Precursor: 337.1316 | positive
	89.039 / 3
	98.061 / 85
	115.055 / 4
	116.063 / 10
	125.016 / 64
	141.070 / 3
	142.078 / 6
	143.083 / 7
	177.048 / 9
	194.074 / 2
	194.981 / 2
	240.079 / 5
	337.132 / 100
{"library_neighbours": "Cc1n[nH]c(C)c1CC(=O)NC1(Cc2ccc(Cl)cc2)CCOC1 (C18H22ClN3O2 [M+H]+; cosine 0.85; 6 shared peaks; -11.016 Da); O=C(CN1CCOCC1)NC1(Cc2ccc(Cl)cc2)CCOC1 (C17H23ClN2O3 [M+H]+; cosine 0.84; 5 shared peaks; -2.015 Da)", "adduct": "[M+H]+", "neutral_mass": "336.1241", "candidate_formulas": "C17H21ClN2O3 (+0.8 ppm), C11H24F3N2O2PS (-1.5 ppm), C15H20N4O3S (-3.8 ppm), C17H24Cl2F2 (+6.0 ppm); 63 CHNOPSFCl formulas within 10 ppm", "formula": "C17H21ClN2O3", "fragments": "177.048 C11H10Cl+; 143.083 C6H11N2O2+; 125.016 C7H6Cl+; 116.063 C9H8+; 98.061 C5H8NO+", "diagnostic_ions": "125.016 = chlorobenzyl", "groups": "amide, lactam, benzene ring, aryl chloride", "smiles": "CN1C(=O)CCC1C(=O)NC1(Cc2ccc(Cl)cc2)CCOC1", "name": "N-{3-[(4-chlorophenyl)methyl]oxolan-3-yl}-1-methyl-5-oxopyrrolidine-2-carboxamide", "instrument": "Bruker timsTOF Pro 2", "collision_energy": "stepped 20/40/60 eV", "ccs": "171.1"}
